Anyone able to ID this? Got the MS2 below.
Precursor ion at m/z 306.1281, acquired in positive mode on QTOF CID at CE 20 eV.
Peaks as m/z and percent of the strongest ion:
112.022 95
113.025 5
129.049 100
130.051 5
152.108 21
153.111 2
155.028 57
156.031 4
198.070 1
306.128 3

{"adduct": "[M+H]+", "neutral_mass": "305.1198", "fragments": "155.028 C6H7N2OS+, 129.049 C5H9N2S+, 112.022 C5H6NS+", "formula": "C15H19N3O2S", "rdbe": "8", "smiles": "Cc1ccc(OCCNC(=O)NCc2ncc(C)s2)cc1"}
